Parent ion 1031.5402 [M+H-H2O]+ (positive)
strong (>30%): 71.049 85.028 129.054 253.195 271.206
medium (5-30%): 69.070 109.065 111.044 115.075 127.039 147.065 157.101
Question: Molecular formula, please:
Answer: C51H84O22
Question: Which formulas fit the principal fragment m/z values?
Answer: 147.065 C6H11O4+; 129.054 C6H9O3+; 111.044 C6H7O2+; 85.028 C4H5O2+; 71.049 C4H7O+
Question: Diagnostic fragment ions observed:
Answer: 69.070 = prenyl cation
Question: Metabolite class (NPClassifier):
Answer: Terpenoids; Steroids; Furostane steroids
Question: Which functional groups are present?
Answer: alcohol; glycoside; steroid-type tetracycle
Question: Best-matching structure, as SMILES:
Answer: CC(CCC1(O)OC2CC3C4CC=C5CC(OC6OC(CO)C(OC7OC(C)C(O)C(O)C7O)C(O)C6OC6OC(C)C(O)C(O)C6O)CCC5(C)C4CCC3(C)C2C1C)COC1OC(CO)C(O)C(O)C1O
Question: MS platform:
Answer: Orbitrap ID-X
Question: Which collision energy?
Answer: NCE 30
